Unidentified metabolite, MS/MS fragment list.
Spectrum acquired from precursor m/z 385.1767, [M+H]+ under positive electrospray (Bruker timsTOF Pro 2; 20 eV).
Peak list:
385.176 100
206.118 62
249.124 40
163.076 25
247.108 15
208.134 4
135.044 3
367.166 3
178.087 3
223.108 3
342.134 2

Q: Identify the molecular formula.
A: C21H24N2O5
Q: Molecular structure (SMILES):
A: COc1ccc2c(c1)OCCN(C(C)C(=O)NCc1ccc(C(=O)O)cc1)C2
Q: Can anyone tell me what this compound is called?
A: 4-{[2-(8-methoxy-2,3,4,5-tetrahydro-1,4-benzoxazepin-4-yl)propanamido]methyl}benzoic acid
